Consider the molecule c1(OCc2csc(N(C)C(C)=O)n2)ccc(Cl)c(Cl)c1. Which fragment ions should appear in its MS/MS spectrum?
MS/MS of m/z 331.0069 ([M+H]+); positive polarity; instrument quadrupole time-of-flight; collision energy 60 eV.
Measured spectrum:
128.0402:29 128.0168:13 127.0330:58 126.0009:4 113.0169:5 110.0052:2 100.0218:39 94.0528:3 86.0059:14 83.0605:100 73.0107:4 70.9950:20
